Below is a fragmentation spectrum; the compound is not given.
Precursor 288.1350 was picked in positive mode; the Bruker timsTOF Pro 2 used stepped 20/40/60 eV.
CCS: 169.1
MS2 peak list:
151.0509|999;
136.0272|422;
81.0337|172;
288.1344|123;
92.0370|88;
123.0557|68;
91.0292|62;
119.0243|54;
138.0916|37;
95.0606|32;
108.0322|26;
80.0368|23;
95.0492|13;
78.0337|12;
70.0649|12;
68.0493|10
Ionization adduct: [M+H]+. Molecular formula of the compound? C15H17N3O3. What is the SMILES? COc1ncccc1NC(=O)N(Cc1ccco1)C1CC1. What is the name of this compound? 3-cyclopropyl-3-[(furan-2-yl)methyl]-1-(2-methoxypyridin-3-yl)urea.
